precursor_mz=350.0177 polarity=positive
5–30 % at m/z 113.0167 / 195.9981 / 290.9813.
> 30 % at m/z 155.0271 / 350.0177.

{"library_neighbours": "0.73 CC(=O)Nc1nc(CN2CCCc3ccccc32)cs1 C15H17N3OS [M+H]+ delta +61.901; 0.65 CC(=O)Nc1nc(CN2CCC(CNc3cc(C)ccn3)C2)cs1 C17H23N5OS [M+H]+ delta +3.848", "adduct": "[M+H]+", "formula": "C15H12ClN3OS2", "fragments": "290.9813 C13H8ClN2S2+; 195.9981 C9H7ClNS+; 155.0271 C6H7N2OS+", "smiles": "CC(=O)Nc1nc(CSc2ccnc3cc(Cl)ccc23)cs1", "instrument": "Orbitrap ID-X", "collision_energy": "NCE 20%"}
